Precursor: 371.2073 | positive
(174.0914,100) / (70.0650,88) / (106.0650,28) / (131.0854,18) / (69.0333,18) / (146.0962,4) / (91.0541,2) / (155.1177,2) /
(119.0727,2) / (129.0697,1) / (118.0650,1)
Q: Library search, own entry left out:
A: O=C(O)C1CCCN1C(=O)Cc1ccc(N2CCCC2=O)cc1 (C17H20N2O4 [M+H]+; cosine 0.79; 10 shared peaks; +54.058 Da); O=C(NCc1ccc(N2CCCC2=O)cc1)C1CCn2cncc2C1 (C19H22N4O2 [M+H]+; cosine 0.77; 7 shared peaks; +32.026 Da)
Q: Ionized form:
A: [M+H]+
Q: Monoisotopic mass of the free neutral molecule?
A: 370.2005
Q: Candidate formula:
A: C20H26N4O3
Q: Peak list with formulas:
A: 174.0914 C11H12NO+, 146.0962 C10H12N+, 131.0854 C10H11+, 106.0650 C7H8N+, 70.0650 C4H8N+, 69.0333 C4H5O+
Q: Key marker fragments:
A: 91.0541 = benzyl/tropylium, 70.0650 = pyrrolinium (proline/pyrrolidine immonium)
Q: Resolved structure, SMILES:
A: c1cc(N2CCCC2=O)ccc1CNC(=O)N1CCCC1C(=O)NC1CC1
Q: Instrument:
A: Orbitrap ID-X
Q: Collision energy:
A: NCE 60%
